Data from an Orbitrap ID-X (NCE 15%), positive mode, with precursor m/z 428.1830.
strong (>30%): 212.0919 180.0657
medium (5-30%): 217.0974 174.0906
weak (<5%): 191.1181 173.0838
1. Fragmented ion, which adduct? [M+H]+
2. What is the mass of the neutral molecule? 427.1743
3. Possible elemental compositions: C12H26FN9O5S (-1.0 ppm), C22H25N3O6 (+3.2 ppm), C18H29F4N3S2 (+4.3 ppm), C10H25F4N9O3S (+4.7 ppm); 72 CHNOPSFCl formulas within 5 ppm
4. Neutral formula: C22H25N3O6
5. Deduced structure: COC(=O)c1cc(OC)c(OC)cc1NC(=O)NCCc1c[nH]c2ccc(OC)cc12
6. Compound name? methyl 4,5-dimethoxy-2-({[2-(5-methoxy-1H-indol-3-yl)ethyl]carbamoyl}amino)benzoate
